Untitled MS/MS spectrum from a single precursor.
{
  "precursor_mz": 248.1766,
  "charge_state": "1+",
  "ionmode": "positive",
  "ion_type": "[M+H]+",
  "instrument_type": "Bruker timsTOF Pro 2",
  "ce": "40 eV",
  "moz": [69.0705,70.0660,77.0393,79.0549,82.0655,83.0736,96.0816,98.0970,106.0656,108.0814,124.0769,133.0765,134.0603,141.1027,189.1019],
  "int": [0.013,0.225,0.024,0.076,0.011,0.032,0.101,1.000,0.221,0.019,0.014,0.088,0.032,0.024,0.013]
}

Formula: C14H21N3O
Smiles: C1CC(NC(=O)c2cccc(CC)n2)CCN1C
